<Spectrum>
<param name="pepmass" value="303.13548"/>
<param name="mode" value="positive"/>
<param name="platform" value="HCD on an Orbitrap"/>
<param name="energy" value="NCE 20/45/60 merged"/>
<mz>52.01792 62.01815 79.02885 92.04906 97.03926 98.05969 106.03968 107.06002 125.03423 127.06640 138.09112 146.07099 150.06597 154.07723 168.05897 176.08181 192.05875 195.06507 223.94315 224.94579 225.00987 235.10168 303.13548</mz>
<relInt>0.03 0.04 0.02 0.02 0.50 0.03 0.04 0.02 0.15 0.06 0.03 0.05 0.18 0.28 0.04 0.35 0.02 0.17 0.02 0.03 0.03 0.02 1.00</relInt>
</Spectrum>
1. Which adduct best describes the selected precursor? [M+H]+
2. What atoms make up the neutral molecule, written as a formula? C14H15FN6O
3. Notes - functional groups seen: amide; aniline nitrogen; piperazine; pyrimidine; aryl fluoride
4. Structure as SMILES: Cc1ncnc(N2CCN(C(=O)c3cnccn3)CC2)c1F
